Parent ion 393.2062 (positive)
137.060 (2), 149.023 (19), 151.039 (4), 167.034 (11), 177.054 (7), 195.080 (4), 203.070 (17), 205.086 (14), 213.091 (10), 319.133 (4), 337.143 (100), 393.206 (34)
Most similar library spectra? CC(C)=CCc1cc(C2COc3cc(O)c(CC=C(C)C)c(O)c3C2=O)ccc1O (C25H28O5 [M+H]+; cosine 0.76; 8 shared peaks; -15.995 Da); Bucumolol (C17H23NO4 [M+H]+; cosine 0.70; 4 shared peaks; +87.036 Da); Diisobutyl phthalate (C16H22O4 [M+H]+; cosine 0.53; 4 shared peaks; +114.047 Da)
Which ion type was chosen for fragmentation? [M+H]+
Formula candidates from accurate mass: C25H28O4 (+0.4 ppm), C10H30ClFN10OS (-2.1 ppm), C13H31F3N6S2 (-3.7 ppm), C15H29FN6O3S (-4.2 ppm), C19H37O2PS2 (+4.2 ppm); 42 CHNOPSFCl formulas within 5 ppm
What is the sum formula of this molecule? C25H28O4
The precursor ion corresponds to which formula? C25H29O4+
Major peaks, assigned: 337.143 C21H21O4+, 319.133 C21H19O3+, 213.091 C14H13O2+, 205.086 C12H13O3+, 203.070 C12H11O3+, 177.054 C10H9O3+, 151.039 C8H7O3+, 149.023 C8H5O3+
What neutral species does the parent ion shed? C4H8 (butene) to 337.143
Biosynthetic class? Shikimates and Phenylpropanoids > Flavonoids > Flavanones
Which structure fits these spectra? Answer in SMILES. CC(C)=CCc1cc(C2CC(=O)c3ccc(O)c(CC=C(C)C)c3O2)ccc1O
Name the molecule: Glabrol
What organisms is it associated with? Glycyrrhiza glabra, Sophora jaubertii, among others
Instrument: Orbitrap ID-X
Collision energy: NCE 20
